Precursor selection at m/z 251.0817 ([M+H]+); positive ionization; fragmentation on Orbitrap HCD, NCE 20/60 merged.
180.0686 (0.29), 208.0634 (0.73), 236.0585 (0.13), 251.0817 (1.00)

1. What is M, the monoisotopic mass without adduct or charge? 250.0742
2. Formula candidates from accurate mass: C15H10N2O2 (+0.8 ppm), C8H10N8S (-2.0 ppm), C7H14N4O4S (+3.4 ppm); 13 CHNOPSFCl formulas within 5 ppm
3. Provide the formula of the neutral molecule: C15H10N2O2
4. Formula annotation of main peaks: 236.0585 C14H8N2O2+, 208.0634 C13H8N2O+
5. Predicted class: Alkaloids and derivatives > Indolonaphthyridine alkaloids
6. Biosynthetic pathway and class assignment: Alkaloids; Tryptophan alkaloids
7. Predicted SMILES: COc1ccc2c3ccnc4ccc(=O)n(c2c1)c43
8. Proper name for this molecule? 9-Methoxycanthin-6-one
9. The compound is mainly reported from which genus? Eurycoma
